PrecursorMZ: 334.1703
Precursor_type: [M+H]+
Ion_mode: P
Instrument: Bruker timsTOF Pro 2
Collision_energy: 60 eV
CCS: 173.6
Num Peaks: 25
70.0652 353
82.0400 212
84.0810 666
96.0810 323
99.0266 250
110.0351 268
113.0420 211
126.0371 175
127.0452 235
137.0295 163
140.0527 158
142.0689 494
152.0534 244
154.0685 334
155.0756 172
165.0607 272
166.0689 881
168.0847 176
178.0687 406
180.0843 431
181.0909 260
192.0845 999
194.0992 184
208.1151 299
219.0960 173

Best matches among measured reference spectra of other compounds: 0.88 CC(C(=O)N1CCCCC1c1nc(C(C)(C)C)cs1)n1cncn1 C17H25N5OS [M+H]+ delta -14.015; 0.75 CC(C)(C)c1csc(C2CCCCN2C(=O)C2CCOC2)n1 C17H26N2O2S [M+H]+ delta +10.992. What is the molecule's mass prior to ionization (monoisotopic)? 333.1623. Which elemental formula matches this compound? C16H23N5OS. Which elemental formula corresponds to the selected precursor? C16H24N5OS+. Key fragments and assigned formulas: 192.0845 C11H14NS+; 166.0689 C9H12NS+; 84.0810 C5H10N+. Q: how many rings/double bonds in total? 8. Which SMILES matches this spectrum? CC(C)(C)c1csc(C2CCCCN2C(=O)Cn2cncn2)n1.
